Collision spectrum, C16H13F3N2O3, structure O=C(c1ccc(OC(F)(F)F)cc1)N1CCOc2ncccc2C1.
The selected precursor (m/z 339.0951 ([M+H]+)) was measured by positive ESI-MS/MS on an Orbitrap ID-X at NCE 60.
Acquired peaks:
Ion m/z	108.0438	80.0490	189.0152	113.0392	123.0347	96.0439	179.0309	53.0383
norm. int.	100	58	46	14	14	6	6	6
ion	C6H6NO+	C5H6N+	C8H4F3O2+	-	-	C5H6NO+	-	-
